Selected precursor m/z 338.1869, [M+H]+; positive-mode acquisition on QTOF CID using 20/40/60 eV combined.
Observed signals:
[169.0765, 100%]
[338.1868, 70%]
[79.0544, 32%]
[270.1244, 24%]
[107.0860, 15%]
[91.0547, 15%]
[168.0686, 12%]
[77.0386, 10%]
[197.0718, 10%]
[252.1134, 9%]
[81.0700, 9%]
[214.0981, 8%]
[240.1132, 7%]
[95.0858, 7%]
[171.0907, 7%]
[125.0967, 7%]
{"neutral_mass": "337.1790", "precursor_ion": "C20H24N3O2+", "fragments": "270.1244 C15H16N3O2+; 197.0718 C12H9N2O+; 169.0765 C11H9N2+; 168.0686 C11H8N2+; 107.0860 C8H11+; 91.0547 C7H7+; 79.0544 C6H7+; 77.0386 C6H5+", "diagnostic_ions": "77.0386 = phenyl", "formula": "C20H23N3O2", "rdbe": "11", "groups": "amide, benzene ring", "smiles": "O=C(NC1CCOC(C2CC2)C1)c1nc2ccccc2nc1C1CC1"}
